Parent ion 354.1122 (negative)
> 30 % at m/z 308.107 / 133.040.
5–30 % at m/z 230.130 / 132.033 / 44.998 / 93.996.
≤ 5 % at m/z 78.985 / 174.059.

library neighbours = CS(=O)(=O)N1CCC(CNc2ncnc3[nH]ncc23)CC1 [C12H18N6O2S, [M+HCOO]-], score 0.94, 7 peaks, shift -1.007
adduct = [M+HCOO]-
formula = C14H19N3O3S
precursor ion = C15H20N3O5S-
fragments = 308.107 C14H18N3O3S-, 230.130 C13H16N3O-, 133.040 C7H5N2O-, 132.033 C7H4N2O-, 93.996 CH4NO2S-
neutral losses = CH2O2 (formic acid from the adduct) to 308.107
groups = sulfonamide; benzene ring; piperidine
smiles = CS(=O)(=O)N1CCC(CNc2nc3ccccc3o2)CC1
instrument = Orbitrap ID-X
collision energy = merged NCE 15/20/60
